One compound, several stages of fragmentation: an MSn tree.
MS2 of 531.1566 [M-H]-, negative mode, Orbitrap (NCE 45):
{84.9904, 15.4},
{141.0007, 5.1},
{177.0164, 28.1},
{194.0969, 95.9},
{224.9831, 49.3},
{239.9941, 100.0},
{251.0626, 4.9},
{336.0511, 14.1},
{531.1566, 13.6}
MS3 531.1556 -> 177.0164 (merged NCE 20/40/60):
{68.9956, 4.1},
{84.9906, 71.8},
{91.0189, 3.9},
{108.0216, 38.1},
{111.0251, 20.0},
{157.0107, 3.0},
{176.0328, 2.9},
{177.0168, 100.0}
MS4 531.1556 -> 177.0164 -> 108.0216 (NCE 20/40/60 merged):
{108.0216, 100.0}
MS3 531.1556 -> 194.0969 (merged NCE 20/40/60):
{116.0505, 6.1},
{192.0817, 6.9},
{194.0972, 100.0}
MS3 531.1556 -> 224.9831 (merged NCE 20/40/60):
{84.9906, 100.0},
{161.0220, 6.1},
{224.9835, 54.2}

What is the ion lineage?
C27H26F3N2O4S- -(C13H14F3NO4S)-> C14H12N-
Assigned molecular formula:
C27H27F3N2O4S
What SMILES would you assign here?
N1(C2CCCC(NS(=O)(=O)c3ccc(OC(F)(F)F)cc3)C2O)c2ccccc2CCc2ccccc21
Compound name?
SMAP-2
